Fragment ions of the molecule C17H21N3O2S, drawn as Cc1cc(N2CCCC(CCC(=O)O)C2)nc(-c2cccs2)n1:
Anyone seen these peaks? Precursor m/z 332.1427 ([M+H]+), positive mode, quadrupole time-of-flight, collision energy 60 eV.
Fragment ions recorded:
204.0600 100 C10H10N3S+
175.0333 73 C9H7N2S+
176.0409 59 C9H8N2S+
110.0066 40
230.0756 28 C12H12N3S+
258.1072 25 C14H16N3S+
218.0755 25 C11H12N3S+
216.0607 15 C11H10N3S+
